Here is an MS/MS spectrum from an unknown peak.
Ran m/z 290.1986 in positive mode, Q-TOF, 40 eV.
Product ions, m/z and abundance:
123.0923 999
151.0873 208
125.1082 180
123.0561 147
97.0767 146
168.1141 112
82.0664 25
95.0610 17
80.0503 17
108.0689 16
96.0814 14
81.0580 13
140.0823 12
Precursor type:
[M+H]+
Provide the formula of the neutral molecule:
C15H23N5O
2D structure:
CCn1nc(C)c(C(=O)NC(C)c2cnn(C)c2C)c1C
